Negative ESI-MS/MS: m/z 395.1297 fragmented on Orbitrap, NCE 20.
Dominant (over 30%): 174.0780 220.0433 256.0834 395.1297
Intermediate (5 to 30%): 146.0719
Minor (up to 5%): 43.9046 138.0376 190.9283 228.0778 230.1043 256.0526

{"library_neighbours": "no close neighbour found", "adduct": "[M-H]-", "formula": "C19H20N6O2S", "fragments": "256.0834 C12H10N5O2-; 220.0433 C11H10NO2S-; 174.0780 C8H8N5-", "smiles": "C1CN(C(=O)CCC(=O)Nc2cccc(-c3nnnn3C)c2)Cc2ccsc21"}
